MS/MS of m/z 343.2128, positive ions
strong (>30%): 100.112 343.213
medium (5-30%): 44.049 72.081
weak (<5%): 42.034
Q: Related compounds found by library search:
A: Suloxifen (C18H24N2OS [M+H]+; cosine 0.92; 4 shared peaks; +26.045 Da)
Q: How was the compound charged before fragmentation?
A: [M+H]+
Q: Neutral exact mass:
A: 342.2056
Q: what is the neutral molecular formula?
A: C19H26N4O2
Q: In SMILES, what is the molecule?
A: CCOC(=O)c1c(C)nc2n(CCN(CC)CC)c3ccccc3n12
Q: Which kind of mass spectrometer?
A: Orbitrap ID-X, MSn scans merged into one pseudo-MS2
Q: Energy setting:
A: merged NCE 20/30/40/60
